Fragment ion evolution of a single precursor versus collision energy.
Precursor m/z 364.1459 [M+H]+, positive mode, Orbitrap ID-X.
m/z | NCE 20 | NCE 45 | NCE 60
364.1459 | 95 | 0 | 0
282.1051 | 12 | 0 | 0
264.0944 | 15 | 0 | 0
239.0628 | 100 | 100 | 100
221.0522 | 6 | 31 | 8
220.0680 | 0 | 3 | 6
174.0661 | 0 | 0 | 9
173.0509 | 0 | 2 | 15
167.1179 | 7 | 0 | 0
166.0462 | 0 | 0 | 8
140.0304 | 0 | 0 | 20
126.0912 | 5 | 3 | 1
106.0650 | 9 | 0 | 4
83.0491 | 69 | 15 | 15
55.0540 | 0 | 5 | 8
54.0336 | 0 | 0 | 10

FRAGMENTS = 282.1051 C13H14F2N3O2+; 264.0944 C13H12F2N3O+; 221.0522 C11H7F2N2O+; 173.0509 C10H6FN2+; 83.0491 C5H7O+; 54.0336 C3H4N+
FORMULA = C18H19F2N3O3
SMILES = Cc1cn(-c2c(F)cccc2F)nc1C(=O)N1CCOCC12CCOC2
